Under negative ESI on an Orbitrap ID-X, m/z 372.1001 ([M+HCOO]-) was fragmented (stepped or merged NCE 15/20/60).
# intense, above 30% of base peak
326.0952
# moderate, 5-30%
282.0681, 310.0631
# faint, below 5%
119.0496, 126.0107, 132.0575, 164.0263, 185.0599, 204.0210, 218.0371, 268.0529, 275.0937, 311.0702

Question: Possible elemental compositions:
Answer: C15H16F3N3S (+0.6 ppm), C9H16ClF2N7O2 (-0.9 ppm), C10H19F5NO3P (-1.1 ppm), C11H19ClF5NO2 (-1.7 ppm), C19H18ClNO2 (-2.2 ppm); 30 CHNOPSFCl formulas within 5 ppm
Question: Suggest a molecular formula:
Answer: C19H18ClNO2
Question: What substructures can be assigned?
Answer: ketone; methoxy; aniline nitrogen; benzene ring; aryl chloride
Question: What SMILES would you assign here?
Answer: COc1ccc(C2CC(=O)C=C(Nc3ccc(Cl)cc3)C2)cc1
Question: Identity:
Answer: 3-(4-chloroanilino)-5-(4-methoxyphenyl)-2-cyclohexen-1-one
